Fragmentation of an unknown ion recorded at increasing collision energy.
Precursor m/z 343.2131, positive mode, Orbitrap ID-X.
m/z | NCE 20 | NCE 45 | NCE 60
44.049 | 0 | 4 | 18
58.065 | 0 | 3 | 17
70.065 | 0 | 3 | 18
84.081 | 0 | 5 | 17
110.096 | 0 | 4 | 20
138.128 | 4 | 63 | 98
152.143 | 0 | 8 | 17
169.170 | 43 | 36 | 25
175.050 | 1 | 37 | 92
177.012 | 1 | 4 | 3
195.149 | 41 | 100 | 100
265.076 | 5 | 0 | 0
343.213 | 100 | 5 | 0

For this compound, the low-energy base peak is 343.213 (C19H27N4O2+) and the high-energy base peak is 195.149 (C11H19N2O+).
{"adduct": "[M+H]+", "formula": "C19H26N4O2", "smiles": "Cc1nc2c(NC(=O)N3CCCC4(CCN(C)CC4)C3)cccc2o1"}
